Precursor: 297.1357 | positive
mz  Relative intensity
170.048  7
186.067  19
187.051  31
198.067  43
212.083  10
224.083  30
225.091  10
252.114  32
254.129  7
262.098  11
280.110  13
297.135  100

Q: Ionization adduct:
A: [M+H]+
Q: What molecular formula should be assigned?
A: C16H16N4O2
Q: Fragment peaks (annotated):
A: 280.110 C16H14N3O2+, 252.114 C15H14N3O+, 224.083 C13H10N3O+, 198.067 C11H8N3O+, 186.067 C10H8N3O+
Q: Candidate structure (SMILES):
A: NC(=O)C1CCCN(c2ncnc3c2oc2ccccc23)C1
Q: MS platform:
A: Bruker timsTOF Pro 2
Q: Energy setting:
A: 40 eV
Q: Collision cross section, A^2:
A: 164.3
